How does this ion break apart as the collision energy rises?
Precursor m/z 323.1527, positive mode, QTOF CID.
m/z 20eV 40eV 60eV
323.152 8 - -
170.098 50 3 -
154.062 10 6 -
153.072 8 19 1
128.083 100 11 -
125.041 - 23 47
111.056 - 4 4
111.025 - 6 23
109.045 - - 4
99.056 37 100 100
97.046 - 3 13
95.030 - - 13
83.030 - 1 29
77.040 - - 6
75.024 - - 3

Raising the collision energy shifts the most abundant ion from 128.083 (C5H10N3O+) to 99.056 (C4H7N2O+).
Question: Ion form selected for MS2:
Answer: [M+H]+
Question: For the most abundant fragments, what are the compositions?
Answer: 170.098 C9H13FNO+, 153.072 C9H10FO+, 128.083 C5H10N3O+, 125.041 C7H6FO+, 111.025 C6H4FO+, 99.056 C4H7N2O+, 97.046 C6H6F+, 95.030 C6H4F+
Question: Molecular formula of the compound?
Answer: C15H19FN4O3
Question: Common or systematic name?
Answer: 1-[1-(2-fluorophenoxy)propan-2-yl]-3-[2-(3-methyl-1,2,4-oxadiazol-5-yl)ethyl]urea
Question: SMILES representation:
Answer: c1(CCNC(=O)NC(C)COc2ccccc2F)nc(C)no1
